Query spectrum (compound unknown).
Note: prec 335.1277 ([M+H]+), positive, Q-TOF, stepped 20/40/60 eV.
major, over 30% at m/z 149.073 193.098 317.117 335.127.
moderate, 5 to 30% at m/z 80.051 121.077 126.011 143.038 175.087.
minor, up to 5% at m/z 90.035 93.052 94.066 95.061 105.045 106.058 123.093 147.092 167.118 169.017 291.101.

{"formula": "C16H19ClN4O2", "smiles": "CC1Cc2c(nn(C)c2C(=O)NCc2ncccc2Cl)C(C)O1", "name": "rac-(5R,7S)-N-[(3-chloropyridin-2-yl)methyl]-2,5,7-trimethyl-2H,4H,5H,7H-pyrano[3,4-c]pyrazole-3-carboxamide"}
